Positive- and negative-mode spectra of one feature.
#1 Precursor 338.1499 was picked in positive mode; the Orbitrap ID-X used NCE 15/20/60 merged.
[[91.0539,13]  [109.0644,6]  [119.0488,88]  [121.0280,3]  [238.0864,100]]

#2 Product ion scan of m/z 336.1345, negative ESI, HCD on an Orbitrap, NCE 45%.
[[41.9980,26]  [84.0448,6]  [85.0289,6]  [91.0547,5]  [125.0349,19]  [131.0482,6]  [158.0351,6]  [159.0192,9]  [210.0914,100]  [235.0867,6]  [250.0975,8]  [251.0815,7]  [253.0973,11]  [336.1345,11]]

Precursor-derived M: 337.1426 from 338.1499 as [M+H]+, 337.1418 from 336.1345 as [M-H]-.
Formula	C19H19N3O3
Fragments	from the [M-H]- precursor, 253.0973 C15H13N2O2-, 210.0914 C14H12NO-, 159.0192 C8H3N2O2-, 125.0349 C5H5N2O2-, 41.9980 CNO-
Smiles	Cc1ccccc1C(=O)Nc1ccc(C(=O)NNC(=O)C2CC2)cc1
